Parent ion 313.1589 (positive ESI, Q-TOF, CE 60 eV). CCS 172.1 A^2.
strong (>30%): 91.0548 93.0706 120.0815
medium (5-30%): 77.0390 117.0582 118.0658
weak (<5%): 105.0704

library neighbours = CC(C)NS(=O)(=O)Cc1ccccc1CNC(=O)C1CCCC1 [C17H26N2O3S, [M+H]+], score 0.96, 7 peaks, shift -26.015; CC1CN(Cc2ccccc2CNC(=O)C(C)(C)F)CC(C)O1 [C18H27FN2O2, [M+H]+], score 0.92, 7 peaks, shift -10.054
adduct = [M+H]+
neutral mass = 312.1508
formula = C15H24N2O3S
precursor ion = C15H25N2O3S+
fragments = 120.0815 C8H10N+; 118.0658 C8H8N+; 93.0706 C7H9+; 91.0548 C7H7+; 77.0390 C6H5+
smiles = CC(C)NS(=O)(=O)Cc1ccccc1CNC(=O)C(C)C
name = 2-methyl-N-[(2-{[(propan-2-yl)sulfamoyl]methyl}phenyl)methyl]propanamide
